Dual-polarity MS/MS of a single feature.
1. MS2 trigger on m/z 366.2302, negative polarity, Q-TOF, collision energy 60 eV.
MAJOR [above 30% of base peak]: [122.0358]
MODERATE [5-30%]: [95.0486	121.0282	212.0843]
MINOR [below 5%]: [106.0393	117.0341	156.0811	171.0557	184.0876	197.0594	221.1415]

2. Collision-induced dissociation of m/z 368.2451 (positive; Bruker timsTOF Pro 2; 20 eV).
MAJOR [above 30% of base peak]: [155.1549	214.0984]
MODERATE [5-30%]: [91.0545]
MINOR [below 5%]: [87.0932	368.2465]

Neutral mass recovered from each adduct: 367.2375 from 366.2302 as [M-H]-, 367.2378 from 368.2451 as [M+H]+.
Elemental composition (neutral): C21H29N5O. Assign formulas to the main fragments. from the [M-H]- precursor, 212.0843 C12H10N3O-; 122.0358 C5H4N3O-; 121.0282 C5H3N3O-. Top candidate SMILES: Cc1cc(NC(=O)N2CCN(C3CCCC3)CC2)n(Cc2ccccc2)n1.
